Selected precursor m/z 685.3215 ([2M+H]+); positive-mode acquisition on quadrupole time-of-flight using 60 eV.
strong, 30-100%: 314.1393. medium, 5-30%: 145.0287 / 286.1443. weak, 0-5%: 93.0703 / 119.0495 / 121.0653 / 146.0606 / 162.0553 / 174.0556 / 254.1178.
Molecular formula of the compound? C19H22N2O4
Name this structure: rac-methyl (3R,4R)-4-cyclopropyl-1-(1-oxo-1,2,3,4-tetrahydroisoquinoline-4-carbonyl)pyrrolidine-3-carboxylate
Connectivity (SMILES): COC(=O)C1CN(C(=O)C2CNC(=O)c3ccccc32)CC1C1CC1
